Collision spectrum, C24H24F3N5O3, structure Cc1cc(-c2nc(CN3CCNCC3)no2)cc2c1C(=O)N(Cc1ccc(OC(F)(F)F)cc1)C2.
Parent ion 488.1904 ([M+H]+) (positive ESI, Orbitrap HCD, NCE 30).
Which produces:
dominant (above 30% of base peak): 99.091 [C5H11N2+] | intermediate (5-30%): 70.065 [C4H8N+] | minor (below 5%): 56.049 [C3H6N+]
